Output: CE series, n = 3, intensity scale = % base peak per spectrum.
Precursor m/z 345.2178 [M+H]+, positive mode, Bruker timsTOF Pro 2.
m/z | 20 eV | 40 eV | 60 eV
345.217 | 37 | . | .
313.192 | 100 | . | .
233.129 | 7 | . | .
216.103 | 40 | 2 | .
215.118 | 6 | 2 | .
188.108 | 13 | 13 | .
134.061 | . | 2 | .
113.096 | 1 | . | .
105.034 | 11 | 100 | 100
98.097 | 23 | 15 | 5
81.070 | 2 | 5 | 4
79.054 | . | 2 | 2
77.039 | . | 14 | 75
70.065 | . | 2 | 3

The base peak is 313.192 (C19H25N2O2+) when the collision energy is low and 105.034 (C7H5O+) when it is high.
{"fragments": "313.192 C19H25N2O2+, 216.103 C13H14NO2+, 188.108 C12H14NO+, 105.034 C7H5O+, 98.097 C6H12N+, 77.039 C6H5+", "formula": "C20H28N2O3", "smiles": "COC1(C(C)NC(=O)C2CCN(C(=O)c3ccccc3)CC2)CCC1"}
